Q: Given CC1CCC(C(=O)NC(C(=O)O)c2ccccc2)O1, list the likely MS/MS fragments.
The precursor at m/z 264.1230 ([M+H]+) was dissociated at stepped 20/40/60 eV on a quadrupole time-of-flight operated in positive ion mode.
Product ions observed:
over 30%: 85.0661 [C5H9O+], 106.0661 [C7H8N+], 135.0449 [C8H7O2+]
5 to 30%: 77.0397 [C6H5+], 79.0558 [C6H7+], 107.0500 [C7H7O+], 152.0718 [C8H10NO2+], 218.1186 [C13H16NO2+]
up to 5%: 130.0874 [C6H12NO2+], 264.1236 [C14H18NO4+]
